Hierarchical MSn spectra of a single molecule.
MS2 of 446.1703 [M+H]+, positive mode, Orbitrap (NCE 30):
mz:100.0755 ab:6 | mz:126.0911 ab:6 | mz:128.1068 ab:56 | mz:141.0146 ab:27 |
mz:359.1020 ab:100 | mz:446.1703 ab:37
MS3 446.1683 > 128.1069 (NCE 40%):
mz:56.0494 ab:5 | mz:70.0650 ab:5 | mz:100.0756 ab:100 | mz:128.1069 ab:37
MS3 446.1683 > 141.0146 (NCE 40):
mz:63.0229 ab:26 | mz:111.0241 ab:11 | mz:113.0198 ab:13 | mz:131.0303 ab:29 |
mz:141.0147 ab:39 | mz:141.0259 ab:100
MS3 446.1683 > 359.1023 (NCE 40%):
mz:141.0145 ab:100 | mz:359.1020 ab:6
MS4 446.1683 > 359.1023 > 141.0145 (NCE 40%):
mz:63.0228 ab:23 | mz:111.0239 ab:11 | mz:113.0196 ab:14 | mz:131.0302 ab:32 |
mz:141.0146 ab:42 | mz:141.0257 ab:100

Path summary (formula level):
C23H26F2N3O2S+ -(C16H12F2N2OS)-> C7H14NO+
C23H26F2N3O2S+ -(C16H23N3OS)-> C7H3F2O+
C23H26F2N3O2S+ -(C4H9NO)-> C19H17F2N2OS+ -(C12H14N2S)-> C7H3F2O+
Neutral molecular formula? C23H25F2N3O2S. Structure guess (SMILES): Cc1ccc(C)c2sc(N(CCCN3CCOCC3)C(=O)c3ccc(F)cc3F)nc12.
